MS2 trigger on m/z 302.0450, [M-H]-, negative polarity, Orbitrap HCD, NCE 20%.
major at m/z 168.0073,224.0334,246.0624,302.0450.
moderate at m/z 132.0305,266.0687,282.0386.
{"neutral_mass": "303.0534", "candidate_formulas": "C10H14Cl2F3N3 (+1.9 ppm), C10H10F5NO4 (-2.4 ppm), C10H11ClFN5O3 (-3.9 ppm), C8H10ClF4N5O (+4.2 ppm); 30 CHNOPSFCl formulas within 5 ppm", "formula": "C10H11ClFN5O3", "fragments": "246.0624 C10H8N5O3-; 224.0334 C8H7ClN5O-; 168.0073 C5H3ClN5-", "class": "Nucleosides, nucleotides, and analogues > Purine nucleosides > Purine 2-deoxyribonucleosides", "smiles": "Nc1nc(Cl)nc2c1ncn2C1OC(CO)C(O)C1F", "name": "Clofarabine"}
